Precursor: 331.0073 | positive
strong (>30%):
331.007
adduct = [M+H]+
formula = C15H11BrN2O2
instrument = Orbitrap ID-X
collision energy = 15% (normalized)
